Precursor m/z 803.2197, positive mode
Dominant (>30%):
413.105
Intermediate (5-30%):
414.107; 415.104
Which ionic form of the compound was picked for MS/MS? [2M+Na]+. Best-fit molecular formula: C21H18N4O2S. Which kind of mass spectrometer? Bruker timsTOF Pro 2. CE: 60 eV. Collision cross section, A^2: 276.4.
